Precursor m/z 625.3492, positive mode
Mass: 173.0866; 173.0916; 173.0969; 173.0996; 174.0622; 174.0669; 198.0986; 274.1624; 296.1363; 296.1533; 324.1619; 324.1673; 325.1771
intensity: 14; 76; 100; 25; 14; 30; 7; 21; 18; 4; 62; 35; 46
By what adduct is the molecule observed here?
[2M+Na]+
What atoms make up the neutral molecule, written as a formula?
C17H23N3O2
What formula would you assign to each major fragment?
296.1363 C15H19N3NaO2+
Total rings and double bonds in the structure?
8
Write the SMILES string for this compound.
CCc1ccc(OCc2nnc(C3CCC3)n2C)c(OC)c1
MS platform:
Bruker timsTOF Pro 2
Collision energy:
60 eV
Collision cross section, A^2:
255.1
